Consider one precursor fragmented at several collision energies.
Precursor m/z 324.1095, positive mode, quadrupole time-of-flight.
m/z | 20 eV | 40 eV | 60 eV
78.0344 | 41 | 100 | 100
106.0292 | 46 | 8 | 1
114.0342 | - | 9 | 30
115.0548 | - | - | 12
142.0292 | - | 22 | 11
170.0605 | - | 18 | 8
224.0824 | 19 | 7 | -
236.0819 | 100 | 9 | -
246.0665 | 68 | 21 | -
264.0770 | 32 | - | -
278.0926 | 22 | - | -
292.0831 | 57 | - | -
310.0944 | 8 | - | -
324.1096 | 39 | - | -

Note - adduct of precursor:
[M+H]+
Main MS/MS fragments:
292.0831 C15H10N5O2+, 106.0292 C6H4NO+, 78.0344 C5H4N+
MolecularFormula:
C16H13N5O3
Putative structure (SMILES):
COC(=O)c1cn(-c2cccc(NC(=O)c3ccccn3)c2)nn1
Any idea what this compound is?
methyl 1-[3-(pyridine-2-amido)phenyl]-1H-1,2,3-triazole-4-carboxylate
